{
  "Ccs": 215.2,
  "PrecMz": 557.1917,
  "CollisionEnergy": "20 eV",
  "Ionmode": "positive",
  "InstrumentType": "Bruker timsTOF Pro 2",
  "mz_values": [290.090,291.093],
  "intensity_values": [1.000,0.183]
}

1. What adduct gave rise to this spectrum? [2M+Na]+
2. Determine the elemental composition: C15H13N3O2
3. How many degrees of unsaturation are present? 11
